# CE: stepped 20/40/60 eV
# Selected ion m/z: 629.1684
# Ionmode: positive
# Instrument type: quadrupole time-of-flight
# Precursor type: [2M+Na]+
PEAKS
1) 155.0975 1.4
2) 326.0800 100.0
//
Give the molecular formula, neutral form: C16H14FNO4. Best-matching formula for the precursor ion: C32H28F2N2NaO8+. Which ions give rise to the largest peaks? 326.0800 C16H14FNNaO4+.
